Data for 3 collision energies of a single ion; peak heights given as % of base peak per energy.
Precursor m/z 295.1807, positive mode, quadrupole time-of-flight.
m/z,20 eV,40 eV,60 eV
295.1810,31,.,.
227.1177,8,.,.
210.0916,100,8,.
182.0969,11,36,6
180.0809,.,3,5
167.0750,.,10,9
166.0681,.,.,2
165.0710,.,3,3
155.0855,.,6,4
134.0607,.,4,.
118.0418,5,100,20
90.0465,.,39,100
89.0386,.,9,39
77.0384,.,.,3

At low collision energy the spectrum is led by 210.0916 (C14H12NO+); at high energy, 90.0465 (C7H6+) takes over.
ADDUCT	[M+H]+
FORMULA	C19H22N2O
SMILES	O=C(Nc1ccccc1)c1ccc(CNC2CCCC2)cc1
